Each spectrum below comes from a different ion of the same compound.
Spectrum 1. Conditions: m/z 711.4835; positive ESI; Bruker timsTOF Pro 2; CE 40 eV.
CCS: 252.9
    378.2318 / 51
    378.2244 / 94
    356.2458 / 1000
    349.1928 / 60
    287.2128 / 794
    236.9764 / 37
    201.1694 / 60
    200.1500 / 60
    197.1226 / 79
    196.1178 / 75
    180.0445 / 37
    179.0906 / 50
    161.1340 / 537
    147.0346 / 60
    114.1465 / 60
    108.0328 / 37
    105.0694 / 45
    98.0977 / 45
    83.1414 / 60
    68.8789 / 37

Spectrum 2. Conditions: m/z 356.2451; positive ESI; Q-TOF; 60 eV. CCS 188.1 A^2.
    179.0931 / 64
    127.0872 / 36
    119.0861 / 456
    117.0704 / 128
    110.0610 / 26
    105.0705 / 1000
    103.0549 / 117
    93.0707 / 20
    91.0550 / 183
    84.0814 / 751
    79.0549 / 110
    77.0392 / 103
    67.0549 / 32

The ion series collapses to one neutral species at 355.2381 from 711.4835 as [2M+H]+, 355.2378 from 356.2451 as [M+H]+.
{"formula": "C20H29N5O", "fragments": "from the [M+H]+ precursor, 105.0705 C8H9+, 103.0549 C8H7+, 91.0550 C7H7+, 84.0814 C5H10N+, 79.0549 C6H7+", "smiles": "O=C(NC(c1cccc(C)c1)C(C)(C)C)N1CCCC(n2cncn2)C1"}
